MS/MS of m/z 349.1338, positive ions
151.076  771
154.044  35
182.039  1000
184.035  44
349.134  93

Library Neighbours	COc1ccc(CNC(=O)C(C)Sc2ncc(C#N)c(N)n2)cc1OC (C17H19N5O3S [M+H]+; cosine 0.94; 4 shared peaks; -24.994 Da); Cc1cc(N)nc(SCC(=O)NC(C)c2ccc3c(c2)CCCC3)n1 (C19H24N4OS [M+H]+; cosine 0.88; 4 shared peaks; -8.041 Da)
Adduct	[M+H]+
Neutral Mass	348.1256
Candidate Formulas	C14H27Cl2FO4 (-1.5 ppm), C14H14F2N8O (+1.9 ppm), C16H20N4O3S (+2.6 ppm); 87 CHNOPSFCl formulas within 10 ppm
Formula	C16H20N4O3S
Fragments	182.039 C7H8N3OS+, 154.044 C6H8N3S+, 151.076 C9H11O2+
Rdbe	9
Groups	amide; methoxy; thioether; benzene ring; pyrimidine
Smiles	Nc1cc(C)nc(SCC(=O)NCc2ccc(OC)c(OC)c2)n1
Instrument	Bruker timsTOF Pro 2
Collision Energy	20 eV
Ccs	184.7
